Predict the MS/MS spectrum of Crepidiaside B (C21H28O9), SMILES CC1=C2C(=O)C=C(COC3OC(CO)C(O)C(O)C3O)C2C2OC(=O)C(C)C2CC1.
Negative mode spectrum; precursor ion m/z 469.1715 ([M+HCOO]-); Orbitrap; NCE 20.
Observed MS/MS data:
423.1637:100 261.1120:15[C15H17O4-] 243.1016:9[C15H15O3-] 199.1124:22[C14H15O-] 179.0560:11[C6H11O6-] 119.0350:15[C4H7O4-] 113.0245:8[C5H5O3-] 101.0245:15[C4H5O3-] 89.0244:25[C3H5O3-] 71.0138:10[C3H3O2-] 59.0137:14[C2H3O2-] 44.9980:86[CHO2-]
